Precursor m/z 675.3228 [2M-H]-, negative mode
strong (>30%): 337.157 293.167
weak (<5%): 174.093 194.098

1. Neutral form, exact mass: 338.1642
2. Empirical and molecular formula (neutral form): C17H23FN2O4
3. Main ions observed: 337.157 C17H22FN2O4-, 293.167 C16H22FN2O2-, 194.098 C11H13FNO-, 174.093 C11H12NO-
4. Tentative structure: CC(C)CC(=O)Nc1ccc(C(=O)NC(C(=O)O)C(C)C)cc1F
5. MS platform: Bruker timsTOF Pro 2
6. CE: 40 eV
7. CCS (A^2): 264.9
